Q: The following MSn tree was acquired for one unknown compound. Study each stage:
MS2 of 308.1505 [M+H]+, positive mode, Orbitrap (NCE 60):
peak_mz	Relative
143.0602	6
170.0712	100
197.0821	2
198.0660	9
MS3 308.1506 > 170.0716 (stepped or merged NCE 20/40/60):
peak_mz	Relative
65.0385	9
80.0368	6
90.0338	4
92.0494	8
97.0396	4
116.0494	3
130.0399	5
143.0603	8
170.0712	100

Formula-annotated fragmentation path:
C17H18N5O+ -(C7H10N2O)-> C10H8N3+
Question: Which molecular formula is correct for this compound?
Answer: C17H17N5O
Question: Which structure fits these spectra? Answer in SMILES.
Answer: O=C(NCCn1cccc1)c1cccc(Nc2ncccn2)c1
